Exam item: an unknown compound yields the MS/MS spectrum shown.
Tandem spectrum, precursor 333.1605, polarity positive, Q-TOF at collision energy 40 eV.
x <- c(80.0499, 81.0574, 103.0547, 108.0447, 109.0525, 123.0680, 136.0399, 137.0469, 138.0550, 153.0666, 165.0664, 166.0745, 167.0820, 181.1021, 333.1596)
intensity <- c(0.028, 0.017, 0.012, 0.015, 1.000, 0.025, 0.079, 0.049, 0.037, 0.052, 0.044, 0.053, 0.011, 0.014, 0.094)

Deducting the [M+H]+ adduct from the precursor gives 333.1605 - 1.0073 = 332.1532 Da.
Taking C21H20N2O2 from the 52 candidates at 10 ppm (+2.2 ppm error, RDBE 13).
Fragment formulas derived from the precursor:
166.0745 C8H10N2O2+, loss of C13H11
165.0664 C8H9N2O2+, loss of C13H12
153.0666 C7H9N2O2+, loss of C14H12
138.0550 C7H8NO2+, loss of C14H13N
137.0469 C7H7NO2+, loss of C14H14N
136.0399 C7H6NO2+, loss of C14H15N
109.0525 C6H7NO+, loss of C15H14NO
Product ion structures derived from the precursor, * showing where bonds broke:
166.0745 *CNC(=O)c1ccc(=O)n(C)c1
165.0664 *CNC(=O)c1ccc(=O)n(C)c1
153.0666 *NC(=O)c1ccc(=O)n(C)c1
138.0550 *C(=O)c1ccc(=O)n(C)c1
This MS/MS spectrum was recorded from Cn1cc(C(=O)NCC(c2ccccc2)c2ccccc2)ccc1=O, which has the formula C21H20N2O2.
